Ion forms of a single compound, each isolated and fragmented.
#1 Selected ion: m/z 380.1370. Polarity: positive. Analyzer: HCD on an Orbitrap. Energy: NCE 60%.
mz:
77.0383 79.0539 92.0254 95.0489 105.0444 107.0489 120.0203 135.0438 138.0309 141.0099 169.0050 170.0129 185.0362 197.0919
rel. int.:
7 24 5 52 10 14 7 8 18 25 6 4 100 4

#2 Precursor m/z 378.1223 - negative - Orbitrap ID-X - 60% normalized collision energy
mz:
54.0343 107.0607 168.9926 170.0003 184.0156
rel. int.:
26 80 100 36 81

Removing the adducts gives 379.1297 from 380.1370 as [M+H]+, 379.1296 from 378.1223 as [M-H]-.
formula	C18H22ClN3O4
smiles	COc1cc(CNC(=O)c2n[nH]c3c2CC(C)OC3C)cc(Cl)c1OC
